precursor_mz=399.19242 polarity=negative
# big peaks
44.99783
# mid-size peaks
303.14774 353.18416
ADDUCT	[M+HCOO]-
FORMULA	C21H26N2O3
FRAGMENTS	44.99783 CHO2-
NP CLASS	Alkaloids > Tryptophan alkaloids
SMILES	COC(=O)C1C(O)CCC2CN3CCc4c([nH]c5ccccc45)C3CC21
NAME	.beta.-Yohimbine
MAIN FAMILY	Apocynaceae
INSTRUMENT	Orbitrap ID-X
COLLISION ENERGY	stepped or merged NCE 15/20/60
